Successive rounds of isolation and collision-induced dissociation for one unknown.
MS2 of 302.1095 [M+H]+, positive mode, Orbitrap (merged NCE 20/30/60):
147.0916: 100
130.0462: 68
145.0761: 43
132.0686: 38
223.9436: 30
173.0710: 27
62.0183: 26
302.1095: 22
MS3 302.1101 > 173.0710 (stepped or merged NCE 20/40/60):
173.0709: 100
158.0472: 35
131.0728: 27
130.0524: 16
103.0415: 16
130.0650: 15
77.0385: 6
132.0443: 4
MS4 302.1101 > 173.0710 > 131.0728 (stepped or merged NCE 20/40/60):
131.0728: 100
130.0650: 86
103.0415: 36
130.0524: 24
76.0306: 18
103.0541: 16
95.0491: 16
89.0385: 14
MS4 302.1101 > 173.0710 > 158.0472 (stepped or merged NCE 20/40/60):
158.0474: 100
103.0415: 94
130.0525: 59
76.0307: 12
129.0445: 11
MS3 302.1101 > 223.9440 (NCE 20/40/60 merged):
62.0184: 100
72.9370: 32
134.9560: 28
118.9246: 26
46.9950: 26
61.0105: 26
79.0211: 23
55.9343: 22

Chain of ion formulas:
C16H14F2N3O+ -(C6H5F2N)-> C10H9N2O+ -(CNO)-> C9H9N+
C16H14F2N3O+ -(C6H5F2N)-> C10H9N2O+ -(CH3)-> C9H6N2O+
1. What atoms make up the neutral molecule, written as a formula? C16H13F2N3O
2. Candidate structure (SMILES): Cn1cc(NC(=O)Nc2ccc(F)c(F)c2)c2ccccc21
